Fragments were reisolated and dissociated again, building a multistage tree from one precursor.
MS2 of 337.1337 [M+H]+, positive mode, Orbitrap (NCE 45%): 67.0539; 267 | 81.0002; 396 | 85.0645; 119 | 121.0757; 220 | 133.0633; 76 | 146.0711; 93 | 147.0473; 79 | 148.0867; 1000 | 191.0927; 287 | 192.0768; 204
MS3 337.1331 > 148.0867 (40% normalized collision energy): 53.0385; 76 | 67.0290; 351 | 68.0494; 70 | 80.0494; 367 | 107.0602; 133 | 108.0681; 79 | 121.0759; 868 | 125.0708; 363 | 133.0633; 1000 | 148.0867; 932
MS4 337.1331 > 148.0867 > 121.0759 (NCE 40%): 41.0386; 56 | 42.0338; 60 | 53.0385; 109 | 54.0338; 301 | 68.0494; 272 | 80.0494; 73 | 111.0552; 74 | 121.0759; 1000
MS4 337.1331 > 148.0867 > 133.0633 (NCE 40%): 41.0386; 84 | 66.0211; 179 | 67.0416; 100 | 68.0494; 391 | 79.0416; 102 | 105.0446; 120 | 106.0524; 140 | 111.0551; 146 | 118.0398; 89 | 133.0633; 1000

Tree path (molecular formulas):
C15H21N4O3S+ -(C7H11NO3S)-> C8H10N3+ -(CHN)-> C7H9N2+
C15H21N4O3S+ -(C7H11NO3S)-> C8H10N3+ -(CH3)-> C7H7N3+
FORMULA: C15H20N4O3S
SMILES: Cc1cc(C(=O)NC(C)C2(S(C)(=O)=O)CC2)n2nc(C)cc2n1
